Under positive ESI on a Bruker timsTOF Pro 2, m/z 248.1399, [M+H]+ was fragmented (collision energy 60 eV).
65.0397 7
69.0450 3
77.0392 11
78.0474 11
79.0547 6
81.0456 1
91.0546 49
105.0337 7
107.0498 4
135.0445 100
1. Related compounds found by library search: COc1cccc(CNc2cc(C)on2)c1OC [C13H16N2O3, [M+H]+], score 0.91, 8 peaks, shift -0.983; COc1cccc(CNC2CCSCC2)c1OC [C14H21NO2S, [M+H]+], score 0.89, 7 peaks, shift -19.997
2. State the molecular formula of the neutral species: C13H17N3O2
3. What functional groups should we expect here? methoxy; secondary amine; benzene ring; imidazole
4. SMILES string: c1ccc(OC)c(OC)c1CNCc1ncc[nH]1
